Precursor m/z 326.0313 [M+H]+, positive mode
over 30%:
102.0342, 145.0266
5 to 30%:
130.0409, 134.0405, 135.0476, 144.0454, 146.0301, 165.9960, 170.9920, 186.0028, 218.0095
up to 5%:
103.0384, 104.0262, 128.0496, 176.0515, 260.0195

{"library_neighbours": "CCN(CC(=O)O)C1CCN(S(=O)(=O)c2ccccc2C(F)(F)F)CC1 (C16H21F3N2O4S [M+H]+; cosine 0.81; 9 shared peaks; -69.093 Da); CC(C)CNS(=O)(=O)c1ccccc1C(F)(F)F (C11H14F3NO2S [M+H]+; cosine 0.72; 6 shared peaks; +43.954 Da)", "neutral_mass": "325.0232", "formula": "C11H10F3NO5S", "smiles": "O=C(O)C1(O)CN(S(=O)(=O)c2ccccc2C(F)(F)F)C1", "instrument": "Bruker timsTOF Pro 2", "collision_energy": "40 eV", "ccs": "158.0"}
